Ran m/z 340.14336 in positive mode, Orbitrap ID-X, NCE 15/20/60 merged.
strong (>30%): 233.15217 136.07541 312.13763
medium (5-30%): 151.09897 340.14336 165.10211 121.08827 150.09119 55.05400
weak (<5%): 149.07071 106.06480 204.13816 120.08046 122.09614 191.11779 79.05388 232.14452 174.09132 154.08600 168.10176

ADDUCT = [M+H]+
FORMULA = C14H21N5O3S
SMILES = COc1c(C)cnc(Cn2nnc(C(C)(C)S(C)(=O)=O)n2)c1C
